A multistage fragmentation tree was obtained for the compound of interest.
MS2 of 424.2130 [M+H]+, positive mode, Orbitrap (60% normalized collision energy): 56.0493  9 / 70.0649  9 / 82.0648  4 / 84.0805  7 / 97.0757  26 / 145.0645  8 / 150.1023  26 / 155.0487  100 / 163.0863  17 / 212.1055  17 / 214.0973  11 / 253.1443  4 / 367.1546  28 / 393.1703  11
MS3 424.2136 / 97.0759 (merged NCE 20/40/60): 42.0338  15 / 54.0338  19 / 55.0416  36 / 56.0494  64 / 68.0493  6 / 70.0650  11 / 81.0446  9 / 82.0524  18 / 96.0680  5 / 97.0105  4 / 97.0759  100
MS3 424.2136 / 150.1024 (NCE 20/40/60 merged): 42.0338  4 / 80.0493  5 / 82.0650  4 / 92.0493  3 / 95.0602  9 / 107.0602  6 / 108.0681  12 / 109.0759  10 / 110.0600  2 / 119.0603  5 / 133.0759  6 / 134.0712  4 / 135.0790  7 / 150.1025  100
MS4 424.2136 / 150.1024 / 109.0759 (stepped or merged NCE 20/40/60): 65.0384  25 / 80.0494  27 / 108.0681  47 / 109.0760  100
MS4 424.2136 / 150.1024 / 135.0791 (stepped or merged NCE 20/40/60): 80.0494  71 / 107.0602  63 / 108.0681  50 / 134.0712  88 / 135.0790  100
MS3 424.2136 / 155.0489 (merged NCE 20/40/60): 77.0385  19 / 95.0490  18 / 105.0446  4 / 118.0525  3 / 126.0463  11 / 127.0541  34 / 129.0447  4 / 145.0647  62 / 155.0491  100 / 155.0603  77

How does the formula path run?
C26H26N5O+, minus C21H17N3O gives C5H9N2+
C26H26N5O+, minus C18H14N2O gives C8H12N3+, minus C2H3N gives C6H9N2+
C26H26N5O+, minus C18H14N2O gives C8H12N3+, minus CH3 gives C7H9N3+
C26H26N5O+, minus C15H19N5 gives C11H7O+
1. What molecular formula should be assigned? C26H25N5O
2. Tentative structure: CN1CCN(c2ccc(-c3ccc(NC(=O)c4cccc5ccccc45)cc3)nn2)CC1
